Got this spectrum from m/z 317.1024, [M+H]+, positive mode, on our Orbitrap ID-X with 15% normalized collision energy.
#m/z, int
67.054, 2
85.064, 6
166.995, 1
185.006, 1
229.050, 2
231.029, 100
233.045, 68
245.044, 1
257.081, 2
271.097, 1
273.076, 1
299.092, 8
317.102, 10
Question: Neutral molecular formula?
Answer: C17H16O6
Question: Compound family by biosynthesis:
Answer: Shikimates and Phenylpropanoids; Coumarins
Question: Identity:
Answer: Apaensin
Question: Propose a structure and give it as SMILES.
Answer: C=C(C)C(O)COc1c2ccoc2c(OC)c2oc(=O)ccc12
Question: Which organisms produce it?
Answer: Angelica dahurica
